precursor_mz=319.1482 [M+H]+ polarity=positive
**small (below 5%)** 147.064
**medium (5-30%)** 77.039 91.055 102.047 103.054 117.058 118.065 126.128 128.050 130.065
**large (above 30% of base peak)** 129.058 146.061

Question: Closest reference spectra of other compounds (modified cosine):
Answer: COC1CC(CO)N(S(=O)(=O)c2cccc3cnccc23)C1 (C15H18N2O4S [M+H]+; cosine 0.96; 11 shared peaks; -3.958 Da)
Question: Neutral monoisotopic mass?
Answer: 318.1402
Question: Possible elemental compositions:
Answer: C17H22N2O2S (+2.3 ppm), C16H24ClFO3 (+3.5 ppm), C13H22N2O7 (-5.6 ppm), C14H18N6O3 (-9.8 ppm); 47 CHNOPSFCl formulas within 10 ppm
Question: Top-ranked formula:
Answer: C17H22N2O2S
Question: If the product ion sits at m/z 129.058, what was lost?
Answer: C8H16NO2S
Question: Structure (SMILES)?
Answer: CCCC1CCCN(S(=O)(=O)c2cccc3cnccc23)C1
Question: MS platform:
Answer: Bruker timsTOF Pro 2
Question: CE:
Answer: 60 eV
Question: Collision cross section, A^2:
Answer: 180.2
